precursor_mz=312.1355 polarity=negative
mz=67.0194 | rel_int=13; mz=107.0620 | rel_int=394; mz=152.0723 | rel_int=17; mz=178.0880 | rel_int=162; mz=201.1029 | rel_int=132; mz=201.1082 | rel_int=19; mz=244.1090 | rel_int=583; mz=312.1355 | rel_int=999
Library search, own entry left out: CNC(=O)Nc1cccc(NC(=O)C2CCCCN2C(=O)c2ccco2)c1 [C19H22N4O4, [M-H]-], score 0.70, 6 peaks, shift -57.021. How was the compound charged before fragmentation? [M-H]-. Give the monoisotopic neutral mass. 313.1426. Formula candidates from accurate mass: C8H21FN7O3P (+0.1 ppm), C17H19N3O3 (+0.4 ppm), C11H21F2N3O5 (-6.9 ppm); 36 CHNOPSFCl formulas within 10 ppm. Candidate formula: C17H19N3O3. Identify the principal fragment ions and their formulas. 244.1090 C13H14N3O2-; 201.1029 C12H13N2O-; 178.0880 C10H12NO2-; 107.0620 C6H7N2-. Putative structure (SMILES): Cc1cc(NC(=O)C2CCCCN2C(=O)c2ccco2)ccn1. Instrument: Bruker timsTOF Pro 2. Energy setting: stepped 20/40/60 eV. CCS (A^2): 179.3.
